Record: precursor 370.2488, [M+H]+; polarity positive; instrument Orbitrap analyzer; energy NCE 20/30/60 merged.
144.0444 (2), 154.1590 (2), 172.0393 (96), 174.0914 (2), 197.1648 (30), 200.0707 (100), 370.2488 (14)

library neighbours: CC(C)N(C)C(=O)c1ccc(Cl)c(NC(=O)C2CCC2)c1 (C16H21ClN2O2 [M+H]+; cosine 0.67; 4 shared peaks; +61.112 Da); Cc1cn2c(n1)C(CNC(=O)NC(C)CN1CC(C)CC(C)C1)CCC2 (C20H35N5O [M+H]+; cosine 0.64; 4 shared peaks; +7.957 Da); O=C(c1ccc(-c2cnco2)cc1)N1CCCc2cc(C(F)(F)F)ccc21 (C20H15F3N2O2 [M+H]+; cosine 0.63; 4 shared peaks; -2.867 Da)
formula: C22H31N3O2
fragments: 200.0707 C12H10NO2+, 197.1648 C11H21N2O+, 172.0393 C10H6NO2+
rdbe: 9
class: Organoheterocyclic compounds > Indoles and derivatives > Indolecarboxylic acids and derivatives
smiles: CCCCN1CCC(CNC(=O)c2c3n(c4ccccc24)CCCO3)CC1
name: Piboserod
